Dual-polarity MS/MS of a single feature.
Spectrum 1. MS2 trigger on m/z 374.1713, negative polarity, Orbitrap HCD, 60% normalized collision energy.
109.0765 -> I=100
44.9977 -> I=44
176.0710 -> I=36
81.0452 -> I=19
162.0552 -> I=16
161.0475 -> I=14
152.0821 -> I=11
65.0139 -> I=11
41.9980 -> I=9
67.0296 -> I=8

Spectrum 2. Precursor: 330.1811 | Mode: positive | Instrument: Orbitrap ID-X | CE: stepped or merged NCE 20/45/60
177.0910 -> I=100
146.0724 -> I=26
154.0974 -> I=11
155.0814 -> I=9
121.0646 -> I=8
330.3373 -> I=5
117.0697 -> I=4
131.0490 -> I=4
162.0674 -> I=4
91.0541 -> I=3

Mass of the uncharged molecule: 329.1731 from 374.1713 as [M+HCOO]-; 329.1738 from 330.1811 as [M+H]+.
Molecular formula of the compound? C18H23N3O3. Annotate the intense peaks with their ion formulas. from the [M+H]+ precursor, 177.0910 C11H13O2+; 154.0974 C7H12N3O+; 146.0724 C10H10O+; 121.0646 C8H9O+; 117.0697 C9H9+. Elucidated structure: COc1cc2c(cc1OC)C(NC(=O)c1cc(C(C)C)[nH]n1)CC2.
